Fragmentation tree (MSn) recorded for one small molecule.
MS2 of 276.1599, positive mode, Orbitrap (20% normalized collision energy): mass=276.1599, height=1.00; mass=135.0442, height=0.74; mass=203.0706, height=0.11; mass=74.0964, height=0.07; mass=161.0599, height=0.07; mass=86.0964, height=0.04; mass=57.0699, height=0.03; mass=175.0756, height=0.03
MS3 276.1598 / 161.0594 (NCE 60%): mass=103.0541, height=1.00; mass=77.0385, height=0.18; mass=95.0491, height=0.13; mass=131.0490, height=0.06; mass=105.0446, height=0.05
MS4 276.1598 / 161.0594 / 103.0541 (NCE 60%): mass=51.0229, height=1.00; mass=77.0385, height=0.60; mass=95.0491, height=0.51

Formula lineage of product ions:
C16H22NO3+, minus C6H13NO gives C10H9O2+, minus C2H2O2 gives C8H7+
{"adduct": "[M+H]+", "formula": "C16H21NO3", "smiles": "CC(C)CNC(=O)C=CCCc1ccc2c(c1)OCO2", "name": "4,5-Dihydropiperlonguminine", "main_genus": "Piper"}
